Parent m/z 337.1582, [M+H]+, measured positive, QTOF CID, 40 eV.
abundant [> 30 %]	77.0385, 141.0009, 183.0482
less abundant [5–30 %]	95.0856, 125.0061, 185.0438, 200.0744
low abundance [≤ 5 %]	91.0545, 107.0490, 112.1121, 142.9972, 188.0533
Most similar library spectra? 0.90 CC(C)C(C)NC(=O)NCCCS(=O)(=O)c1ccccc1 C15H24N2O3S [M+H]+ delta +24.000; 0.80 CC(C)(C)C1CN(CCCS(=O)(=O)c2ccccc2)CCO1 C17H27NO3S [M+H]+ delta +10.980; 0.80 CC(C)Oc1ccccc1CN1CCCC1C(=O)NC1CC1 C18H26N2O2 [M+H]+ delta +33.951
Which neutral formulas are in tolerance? C17H24N2O3S (+0.5 ppm), C22H21FO2 (-4.9 ppm), C13H24N2O8 (-7.0 ppm), C19H22F2O3 (-8.3 ppm); 50 CHNOPSFCl formulas within 10 ppm
Neutral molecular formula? C17H24N2O3S
Diagnostic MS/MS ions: 77.0385 = phenyl
SMILES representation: O=C(NCCCS(=O)(=O)c1ccccc1)NC1CC2CCC1C2
What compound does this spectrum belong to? 1-[3-(benzenesulfonyl)propyl]-3-{bicyclo[2.2.1]heptan-2-yl}urea
